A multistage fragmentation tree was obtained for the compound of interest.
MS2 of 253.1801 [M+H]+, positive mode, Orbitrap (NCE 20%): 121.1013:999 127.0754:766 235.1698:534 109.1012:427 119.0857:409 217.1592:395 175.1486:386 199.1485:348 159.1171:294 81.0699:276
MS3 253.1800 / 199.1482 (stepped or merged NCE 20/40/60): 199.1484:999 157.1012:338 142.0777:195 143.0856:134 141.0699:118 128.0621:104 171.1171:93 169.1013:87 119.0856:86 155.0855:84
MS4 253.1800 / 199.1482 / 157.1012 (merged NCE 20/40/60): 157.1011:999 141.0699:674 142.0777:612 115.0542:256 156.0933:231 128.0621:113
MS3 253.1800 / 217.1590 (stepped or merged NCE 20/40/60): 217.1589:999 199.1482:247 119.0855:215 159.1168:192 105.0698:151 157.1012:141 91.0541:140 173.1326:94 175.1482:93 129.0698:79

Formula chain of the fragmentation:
C15H25O3+, minus H6O3 gives C15H19+, minus C3H6 gives C12H13+
C15H25O3+, minus H4O2 gives C15H21O+
Formula: C15H24O3
Smiles: C(=CC(CCC(=O)O)C(C)C)C(=C)CCC(C)=O
Name: (4S)-7-methylidene-10-oxo-4-(propan-2-yl)undec-5-enoic acid
